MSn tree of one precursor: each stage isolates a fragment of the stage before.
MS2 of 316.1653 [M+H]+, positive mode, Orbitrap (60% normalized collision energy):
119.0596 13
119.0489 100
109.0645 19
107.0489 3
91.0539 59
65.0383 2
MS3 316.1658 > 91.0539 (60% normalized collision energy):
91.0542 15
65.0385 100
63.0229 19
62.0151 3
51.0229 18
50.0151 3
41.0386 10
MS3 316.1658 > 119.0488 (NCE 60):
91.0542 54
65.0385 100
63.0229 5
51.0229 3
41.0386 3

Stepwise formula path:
C17H22N3O3+ -(C10H15N3O3)-> C7H7+
C17H22N3O3+ -(C9H15N3O2)-> C8H7O+
1. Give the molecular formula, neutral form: C17H21N3O3
2. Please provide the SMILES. Cc1ccccc1C(=O)N1CCC2(CC1)C(=O)N(C)C(=O)N2C
